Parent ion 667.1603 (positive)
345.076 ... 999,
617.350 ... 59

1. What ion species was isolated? [2M+Na]+
2. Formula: C17H11FN4O2
3. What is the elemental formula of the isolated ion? C34H22F2N8NaO4+
4. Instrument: Bruker timsTOF Pro 2
5. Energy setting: 20 eV
6. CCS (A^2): 241.7
